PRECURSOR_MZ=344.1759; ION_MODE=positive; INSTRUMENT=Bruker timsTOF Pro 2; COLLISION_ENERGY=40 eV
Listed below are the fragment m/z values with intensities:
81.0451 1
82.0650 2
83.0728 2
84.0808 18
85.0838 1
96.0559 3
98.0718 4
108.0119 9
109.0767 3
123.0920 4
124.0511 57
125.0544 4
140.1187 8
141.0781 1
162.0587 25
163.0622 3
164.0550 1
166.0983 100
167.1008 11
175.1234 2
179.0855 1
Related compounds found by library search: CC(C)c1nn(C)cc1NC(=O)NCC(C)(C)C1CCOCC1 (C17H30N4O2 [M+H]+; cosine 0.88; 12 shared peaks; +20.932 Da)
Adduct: [M+H]+
Candidate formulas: C14H25N5O3S (+2.4 ppm), C21H26ClNO (-4.9 ppm), C16H23F2N3O3 (-6.2 ppm); 44 CHNOPSFCl formulas within 10 ppm
Empirical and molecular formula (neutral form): C14H25N5O3S
Identify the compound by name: 1-(1-methanesulfonylpiperidin-4-yl)-3-[1-methyl-3-(propan-2-yl)-1H-pyrazol-4-yl]urea
Output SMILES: CC(C)c1nn(C)cc1NC(=O)NC1CCN(S(C)(=O)=O)CC1
